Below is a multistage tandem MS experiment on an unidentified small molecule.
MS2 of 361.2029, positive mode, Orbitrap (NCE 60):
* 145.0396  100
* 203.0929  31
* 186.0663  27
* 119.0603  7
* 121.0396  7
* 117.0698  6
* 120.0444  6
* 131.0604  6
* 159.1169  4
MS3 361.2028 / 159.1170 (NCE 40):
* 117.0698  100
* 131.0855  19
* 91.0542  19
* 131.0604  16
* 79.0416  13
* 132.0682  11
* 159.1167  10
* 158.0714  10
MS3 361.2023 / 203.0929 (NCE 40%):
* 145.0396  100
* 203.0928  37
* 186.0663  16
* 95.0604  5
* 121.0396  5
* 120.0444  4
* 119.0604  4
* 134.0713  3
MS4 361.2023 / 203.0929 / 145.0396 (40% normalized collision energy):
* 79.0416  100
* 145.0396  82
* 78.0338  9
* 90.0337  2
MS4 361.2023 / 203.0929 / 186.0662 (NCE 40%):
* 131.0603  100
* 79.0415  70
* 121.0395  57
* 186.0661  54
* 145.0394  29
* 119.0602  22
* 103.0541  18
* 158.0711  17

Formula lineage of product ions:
C22H25N4O+, minus C10H10N4O gives C12H15+
C22H25N4O+, minus C12H14 gives C10H11N4O+, minus C2H6N2 gives C8H5N2O+
C22H25N4O+, minus C12H14 gives C10H11N4O+, minus H3N gives C10H8N3O+
1. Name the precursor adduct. [M+H]+
2. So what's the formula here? C22H24N4O
3. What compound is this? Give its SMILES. Cc1c(C(=O)NC(C)c2ccc3c(c2)CCCC3)cnn1-c1ccncc1
